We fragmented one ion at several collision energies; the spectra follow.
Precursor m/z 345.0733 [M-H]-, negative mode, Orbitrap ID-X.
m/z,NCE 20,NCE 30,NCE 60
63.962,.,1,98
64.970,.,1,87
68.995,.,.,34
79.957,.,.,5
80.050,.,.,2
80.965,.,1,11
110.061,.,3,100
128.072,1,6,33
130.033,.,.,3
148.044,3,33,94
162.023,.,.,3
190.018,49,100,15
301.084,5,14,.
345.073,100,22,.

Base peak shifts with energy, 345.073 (C11H16F3N2O5S-) first, then 110.061 (C6H8NO-) at the top of the ramp.
- Which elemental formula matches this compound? C11H17F3N2O5S
- Putative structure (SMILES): O=C(O)C1CCCN(S(=O)(=O)N2CCC(O)(C(F)(F)F)C2)C1
